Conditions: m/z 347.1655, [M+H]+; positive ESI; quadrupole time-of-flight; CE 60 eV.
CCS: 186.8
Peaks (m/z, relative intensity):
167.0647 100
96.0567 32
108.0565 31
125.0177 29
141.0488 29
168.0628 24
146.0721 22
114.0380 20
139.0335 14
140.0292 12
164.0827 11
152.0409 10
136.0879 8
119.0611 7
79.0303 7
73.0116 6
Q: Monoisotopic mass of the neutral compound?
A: 346.1576
Q: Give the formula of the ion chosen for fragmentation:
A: C16H23N6OS+
Q: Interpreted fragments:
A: 167.0647 C8H11N2S+; 108.0565 C5H6N3+; 96.0567 C4H6N3+
Q: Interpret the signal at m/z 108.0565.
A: C5H6N3+
Q: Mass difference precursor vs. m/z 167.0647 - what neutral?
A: C8H12N4O
Q: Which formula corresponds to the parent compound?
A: C16H22N6OS
Q: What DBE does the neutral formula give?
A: 9
Q: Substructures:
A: amide, piperazine, thiazole, pyrimidine
Q: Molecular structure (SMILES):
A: C1CN(c2nc(C)cs2)CCN1C(=O)CCCNc1ncccn1
